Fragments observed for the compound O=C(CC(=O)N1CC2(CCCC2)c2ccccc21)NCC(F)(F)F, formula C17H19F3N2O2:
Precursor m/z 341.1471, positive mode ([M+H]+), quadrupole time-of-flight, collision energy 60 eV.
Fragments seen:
strong (>30%): 106.0654 [C7H8N+] 129.0618 130.0655 [C9H8N+] 132.0446 [C8H6NO+] 134.0604 [C8H8NO+] 146.0606 [C9H8NO+] 158.0605 [C10H8NO+]
medium (5-30%): 67.0546 [C5H7+] 116.0516 128.0499 [C9H6N+] 172.1127 200.1072 [C13H14NO+]
CCS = 179.1
